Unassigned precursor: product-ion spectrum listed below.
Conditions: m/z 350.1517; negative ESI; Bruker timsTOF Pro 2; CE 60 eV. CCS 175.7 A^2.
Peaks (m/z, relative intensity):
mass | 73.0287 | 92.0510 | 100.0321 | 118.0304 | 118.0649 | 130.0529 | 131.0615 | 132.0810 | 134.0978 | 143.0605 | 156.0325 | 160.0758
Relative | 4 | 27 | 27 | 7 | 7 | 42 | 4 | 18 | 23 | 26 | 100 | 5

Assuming [M-H]-, what neutral mass results? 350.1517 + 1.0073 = 351.1590 Da.
10 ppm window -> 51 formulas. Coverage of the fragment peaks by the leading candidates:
C13H21N9OS 0.0 ppm, 100%
C17H22FN3O4 -1.3 ppm, 100%
C20H21N3O3 +2.0 ppm, 100%
C15H22ClN7O +4.4 ppm, 100%
Result: C20H21N3O3 (+2.0 ppm, RDBE 12). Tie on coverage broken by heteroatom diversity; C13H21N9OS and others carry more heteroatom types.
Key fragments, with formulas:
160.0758 C10H10NO-, loss of C10H10N2O2
156.0325 C9H4N2O-, loss of C11H16NO2
143.0605 C9H7N2-, loss of C11H13NO3
134.0978 C9H12N-, loss of C11H8N2O3
132.0810 C9H10N-, loss of C11H10N2O3
118.0649 C8H8N-, loss of C12H12N2O3
118.0304 C7H4NO-, loss of C13H16N2O2
100.0321 C8H4-, loss of C12H16N3O3
92.0510 C6H6N-, loss of C14H14N2O3
Output: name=2-methyl-3-{4-[2-(1-methyl-1H-indazol-3-yl)acetamido]phenyl}propanoic acid; formula=C20H21N3O3; smiles=c1(NC(=O)Cc2nn(C)c3ccccc23)ccc(CC(C)C(=O)O)cc1
A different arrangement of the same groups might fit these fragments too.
